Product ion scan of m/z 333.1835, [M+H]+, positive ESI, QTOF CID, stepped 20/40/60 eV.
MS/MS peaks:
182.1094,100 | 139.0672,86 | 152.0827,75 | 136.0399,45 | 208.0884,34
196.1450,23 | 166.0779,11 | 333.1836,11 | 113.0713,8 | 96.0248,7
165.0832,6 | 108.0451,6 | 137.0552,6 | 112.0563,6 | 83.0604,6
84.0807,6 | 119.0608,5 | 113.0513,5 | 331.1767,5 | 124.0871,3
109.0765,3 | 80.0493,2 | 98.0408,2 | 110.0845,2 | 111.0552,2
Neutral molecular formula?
C16H21FN6O
SMILES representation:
n1(C)nc(C)c(NC(=O)N2CCN(c3ncccc3F)CC2)c1C
